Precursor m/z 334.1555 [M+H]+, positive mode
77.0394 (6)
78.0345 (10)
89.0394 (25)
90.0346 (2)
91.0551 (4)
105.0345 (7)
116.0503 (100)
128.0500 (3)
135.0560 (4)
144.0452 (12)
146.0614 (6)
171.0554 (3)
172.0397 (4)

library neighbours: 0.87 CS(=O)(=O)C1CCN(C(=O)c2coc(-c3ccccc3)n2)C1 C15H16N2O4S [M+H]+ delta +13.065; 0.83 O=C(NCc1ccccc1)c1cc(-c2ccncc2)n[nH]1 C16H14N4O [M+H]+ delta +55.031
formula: C20H19N3O2
diagnostic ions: 77.0394 = phenyl
rdbe: 13
smiles: C1CCCC1N(C(=O)c1coc(-c2ccccc2)n1)c1ccccn1
name: N-cyclopentyl-2-phenyl-N-(pyridin-2-yl)-1,3-oxazole-4-carboxamide
instrument: Bruker timsTOF Pro 2
collision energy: 60 eV
ccs: 180.5
